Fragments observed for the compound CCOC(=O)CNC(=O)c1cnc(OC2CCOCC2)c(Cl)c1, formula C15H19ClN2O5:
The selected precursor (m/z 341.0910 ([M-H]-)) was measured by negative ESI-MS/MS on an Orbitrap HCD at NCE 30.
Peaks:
341.0898[3] (C15H18ClN2O5-);295.0480[23] (C13H12ClN2O4-);273.0416[4] (C14H10ClN2O2-);209.9827[100] (C8H3ClN2O3-);154.9772[2] (C6H2ClNO2-);128.0346[3] (C5H6NO3-);127.9902[5] (C5H3ClNO-);113.9999[6];98.9955[8]
